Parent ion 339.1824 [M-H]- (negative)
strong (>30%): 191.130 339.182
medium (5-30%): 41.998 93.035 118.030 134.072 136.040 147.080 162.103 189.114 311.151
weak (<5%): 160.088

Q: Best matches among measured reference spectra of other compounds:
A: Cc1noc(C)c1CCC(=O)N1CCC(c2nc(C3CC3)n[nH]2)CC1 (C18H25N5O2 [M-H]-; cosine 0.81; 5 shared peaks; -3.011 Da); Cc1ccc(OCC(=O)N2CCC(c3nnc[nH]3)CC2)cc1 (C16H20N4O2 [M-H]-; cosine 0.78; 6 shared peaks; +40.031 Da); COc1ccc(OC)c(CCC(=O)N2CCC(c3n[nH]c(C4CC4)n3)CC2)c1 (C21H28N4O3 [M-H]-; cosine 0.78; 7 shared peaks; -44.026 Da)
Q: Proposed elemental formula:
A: C19H24N4O2
Q: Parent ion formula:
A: C19H23N4O2-
Q: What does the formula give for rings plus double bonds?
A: 10
Q: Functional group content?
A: amide, benzene ring, piperidine
Q: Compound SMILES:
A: CCOc1ccccc1C(=O)N1CCC(c2nc(C3CC3)n[nH]2)CC1
Q: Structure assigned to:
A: 4-(5-CYCLOPROPYL-4H-1,2,4-TRIAZOL-3-YL)-1-(2-ETHOXYBENZOYL)PIPERIDINE
Q: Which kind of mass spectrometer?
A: Orbitrap ID-X, MSn scans merged into one pseudo-MS2
Q: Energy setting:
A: merged NCE 20/40/45/60
